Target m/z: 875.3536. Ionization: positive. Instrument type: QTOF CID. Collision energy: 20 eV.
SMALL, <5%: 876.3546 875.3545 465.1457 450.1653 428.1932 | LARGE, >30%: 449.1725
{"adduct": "[2M+Na]+", "formula": "C20H30N2O6S", "rdbe": "7"}
